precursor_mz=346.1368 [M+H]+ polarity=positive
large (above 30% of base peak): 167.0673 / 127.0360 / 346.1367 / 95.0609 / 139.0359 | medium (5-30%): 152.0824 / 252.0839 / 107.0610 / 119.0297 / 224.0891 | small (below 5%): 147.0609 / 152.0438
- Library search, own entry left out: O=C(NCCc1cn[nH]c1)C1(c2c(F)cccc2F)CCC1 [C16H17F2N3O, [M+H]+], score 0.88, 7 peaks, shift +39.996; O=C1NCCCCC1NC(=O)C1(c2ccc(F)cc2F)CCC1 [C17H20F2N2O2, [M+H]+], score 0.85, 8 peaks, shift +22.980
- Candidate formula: C18H17F2N3O2
- Structural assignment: O=C(CNC(=O)C1(c2ccc(F)cc2F)CCC1)Nc1cccnc1
- Which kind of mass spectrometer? Bruker timsTOF Pro 2
- Which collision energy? stepped 20/40/60 eV
- Collision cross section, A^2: 182.2
